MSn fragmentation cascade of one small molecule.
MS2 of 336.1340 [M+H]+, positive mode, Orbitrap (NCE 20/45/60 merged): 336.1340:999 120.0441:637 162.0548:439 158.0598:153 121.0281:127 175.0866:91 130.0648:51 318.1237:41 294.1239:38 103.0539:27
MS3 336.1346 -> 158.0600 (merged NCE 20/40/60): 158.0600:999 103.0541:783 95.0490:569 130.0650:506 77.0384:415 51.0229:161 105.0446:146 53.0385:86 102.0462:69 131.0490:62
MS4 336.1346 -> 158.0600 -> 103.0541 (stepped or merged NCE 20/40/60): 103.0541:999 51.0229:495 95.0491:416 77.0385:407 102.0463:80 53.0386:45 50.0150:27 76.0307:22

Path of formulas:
C19H18N3O3+ -(C9H10N2O2)-> C10H8NO+ -(C2HNO)-> C8H7+
1. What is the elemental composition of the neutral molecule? C19H17N3O3
2. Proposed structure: CC(=O)Nc1ccc(C(=O)NCc2cncc(-c3ccco3)c2)cc1
